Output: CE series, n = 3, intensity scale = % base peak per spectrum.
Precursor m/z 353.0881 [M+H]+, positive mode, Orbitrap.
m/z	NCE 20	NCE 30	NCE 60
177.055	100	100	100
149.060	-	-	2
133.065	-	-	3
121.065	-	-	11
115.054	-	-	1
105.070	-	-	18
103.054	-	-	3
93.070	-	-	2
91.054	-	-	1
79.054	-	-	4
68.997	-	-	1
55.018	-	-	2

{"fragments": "177.055 C10H9O3+", "formula": "C16H16O9", "class": "Coumarin glycosides", "smiles": "c12ccc(OC3OC(C(=O)O)C(O)C(O)C3O)cc1oc(=O)cc2C", "name": "4-Methylumbelliferylglucuronide"}
